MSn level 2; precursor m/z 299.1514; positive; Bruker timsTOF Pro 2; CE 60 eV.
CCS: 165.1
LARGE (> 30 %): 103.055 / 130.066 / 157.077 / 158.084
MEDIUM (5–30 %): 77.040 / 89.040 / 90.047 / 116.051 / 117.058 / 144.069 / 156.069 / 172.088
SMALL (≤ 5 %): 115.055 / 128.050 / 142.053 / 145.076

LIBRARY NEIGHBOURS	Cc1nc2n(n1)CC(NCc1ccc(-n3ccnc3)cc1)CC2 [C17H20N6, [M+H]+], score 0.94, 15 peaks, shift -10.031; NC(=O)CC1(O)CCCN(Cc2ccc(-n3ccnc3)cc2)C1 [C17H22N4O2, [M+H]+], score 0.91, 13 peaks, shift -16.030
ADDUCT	[M+H]+
FORMULA	C16H18N4O2
PRECURSOR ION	C16H19N4O2+
FRAGMENTS	172.088 C10H10N3+; 158.084 C10H10N2+; 157.077 C10H9N2+; 156.069 C10H8N2+; 130.066 C9H8N+; 90.047 C7H6+; 89.040 C7H5+; 77.040 C6H5+
DIAGNOSTIC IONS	77.040 = phenyl
SMILES	O=C1CC(C(=O)NCc2ccc(-n3ccnc3)cc2)CCN1
